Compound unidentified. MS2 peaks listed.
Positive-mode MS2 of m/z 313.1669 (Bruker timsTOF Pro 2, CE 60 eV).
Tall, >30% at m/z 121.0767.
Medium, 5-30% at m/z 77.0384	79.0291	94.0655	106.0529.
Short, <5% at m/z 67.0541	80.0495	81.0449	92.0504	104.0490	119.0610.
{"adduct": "[M+H]+", "neutral_mass": "312.1586", "precursor_ion": "C17H21N4O2+", "fragments": "121.0767 C7H9N2+; 79.0291 C4H3N2+; 77.0384 C6H5+", "diagnostic_ions": "77.0384 = phenyl", "formula": "C17H20N4O2", "rdbe": "10", "groups": "methoxy, aniline nitrogen, benzene ring, pyrazole", "smiles": "COCCc1ccc2oc(NCc3cnn4c3CCC4)nc2c1"}
